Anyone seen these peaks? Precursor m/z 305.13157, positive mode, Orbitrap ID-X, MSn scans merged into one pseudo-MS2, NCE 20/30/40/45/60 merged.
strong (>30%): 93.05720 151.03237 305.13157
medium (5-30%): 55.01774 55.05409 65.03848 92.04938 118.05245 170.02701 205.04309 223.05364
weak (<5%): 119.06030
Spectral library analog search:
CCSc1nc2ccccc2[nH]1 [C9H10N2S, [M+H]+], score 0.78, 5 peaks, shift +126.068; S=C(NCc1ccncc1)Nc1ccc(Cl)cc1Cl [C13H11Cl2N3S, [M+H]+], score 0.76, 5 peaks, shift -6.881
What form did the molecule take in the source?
[M+H]+
How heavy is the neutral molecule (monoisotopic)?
304.1245
Which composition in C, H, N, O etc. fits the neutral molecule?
C16H20N2O2S
Which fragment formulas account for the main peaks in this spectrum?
223.05364 C10H11N2O2S+, 151.03237 C7H7N2S+, 118.05245 C7H6N2+
Structure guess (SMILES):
O=C(O)CCSc1nc2ccccc2n1C1CCCCC1
